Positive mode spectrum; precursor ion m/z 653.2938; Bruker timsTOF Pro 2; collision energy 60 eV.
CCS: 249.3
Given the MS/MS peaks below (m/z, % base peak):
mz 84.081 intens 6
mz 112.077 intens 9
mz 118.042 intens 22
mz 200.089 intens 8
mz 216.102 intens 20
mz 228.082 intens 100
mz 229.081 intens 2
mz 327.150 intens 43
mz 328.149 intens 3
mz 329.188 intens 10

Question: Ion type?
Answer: [2M+H]+
Question: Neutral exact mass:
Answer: 326.1431
Question: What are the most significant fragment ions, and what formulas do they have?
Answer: 327.150 C19H20FN2O2+, 228.082 C14H11FNO+, 216.102 C13H14NO2+, 112.077 C6H10NO+, 84.081 C5H10N+
Question: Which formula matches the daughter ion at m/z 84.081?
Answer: C5H10N+
Question: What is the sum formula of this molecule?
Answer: C19H19FN2O2
Question: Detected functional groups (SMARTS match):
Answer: amide; lactam; benzene ring; aryl fluoride
Question: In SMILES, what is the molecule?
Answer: O=C(Nc1ccc(F)cc1)c1ccc(CN2CCCCC2=O)cc1
